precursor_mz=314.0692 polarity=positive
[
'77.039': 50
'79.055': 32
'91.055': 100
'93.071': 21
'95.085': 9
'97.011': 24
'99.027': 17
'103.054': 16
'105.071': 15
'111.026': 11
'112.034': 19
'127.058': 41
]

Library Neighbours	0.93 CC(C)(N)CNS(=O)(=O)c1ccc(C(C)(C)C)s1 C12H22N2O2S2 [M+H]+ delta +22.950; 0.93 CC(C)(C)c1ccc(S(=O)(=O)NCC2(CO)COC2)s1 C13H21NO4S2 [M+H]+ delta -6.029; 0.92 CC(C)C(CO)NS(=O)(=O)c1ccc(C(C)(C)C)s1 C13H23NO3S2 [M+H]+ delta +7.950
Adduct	[M+H]+
Formula	C11H17F2NO3S2
Precursor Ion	C11H18F2NO3S2+
Fragments	127.058 C7H11S+; 77.039 C3H6FO+
Smiles	CC(C)(C)c1ccc(S(=O)(=O)NCC(F)(F)CO)s1
Instrument	Bruker timsTOF Pro 2
Collision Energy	60 eV
Ccs	180.6
